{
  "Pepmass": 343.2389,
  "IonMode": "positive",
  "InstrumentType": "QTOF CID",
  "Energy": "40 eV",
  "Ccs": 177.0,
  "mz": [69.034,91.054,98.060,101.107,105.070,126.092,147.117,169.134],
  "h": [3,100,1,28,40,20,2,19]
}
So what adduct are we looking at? [M+H]+. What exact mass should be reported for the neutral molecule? 342.2307. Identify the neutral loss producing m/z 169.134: C12H14O. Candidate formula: C21H30N2O2. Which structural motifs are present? amide; benzene ring. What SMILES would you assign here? CC(C)C(Cc1ccccc1)C(=O)N1CCCN(C(=O)C2CC2)CC1.
